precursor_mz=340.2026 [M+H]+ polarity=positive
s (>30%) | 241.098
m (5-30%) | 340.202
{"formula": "C20H25N3O2", "smiles": "CCC1(CNC(=O)CCc2nc3ccccc3c(=O)n2C2CC2)CC1", "instrument": "Bruker timsTOF Pro 2", "collision_energy": "20 eV", "ccs": "188.7"}
